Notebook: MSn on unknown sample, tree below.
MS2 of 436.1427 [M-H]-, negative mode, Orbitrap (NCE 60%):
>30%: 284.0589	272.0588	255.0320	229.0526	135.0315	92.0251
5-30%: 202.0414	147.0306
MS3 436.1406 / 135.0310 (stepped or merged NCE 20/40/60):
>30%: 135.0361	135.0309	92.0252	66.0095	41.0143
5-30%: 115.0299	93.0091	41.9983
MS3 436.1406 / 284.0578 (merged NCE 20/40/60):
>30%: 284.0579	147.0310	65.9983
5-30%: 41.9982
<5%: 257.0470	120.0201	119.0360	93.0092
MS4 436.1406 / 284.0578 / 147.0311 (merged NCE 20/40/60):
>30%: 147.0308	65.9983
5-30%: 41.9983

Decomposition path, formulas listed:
C22H19FN5O4-, minus C17H16FNO3 gives C5H3N4O-
Q: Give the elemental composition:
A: C22H20FN5O4
Q: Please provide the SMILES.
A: COc1ccc(CCNc2ncc3c(=O)n(-c4cccc(F)c4)c(=O)[nH]c3n2)cc1OC
